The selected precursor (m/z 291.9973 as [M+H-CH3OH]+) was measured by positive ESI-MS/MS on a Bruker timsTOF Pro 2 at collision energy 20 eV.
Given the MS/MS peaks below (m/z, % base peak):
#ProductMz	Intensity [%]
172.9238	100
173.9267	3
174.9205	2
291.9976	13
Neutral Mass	323.0157
Formula	C14H14BrNO3
Smiles	c1ccc(C(CNC(=O)c2coc(Br)c2)OC)cc1
Name	5-bromo-N-(2-methoxy-2-phenylethyl)furan-3-carboxamide
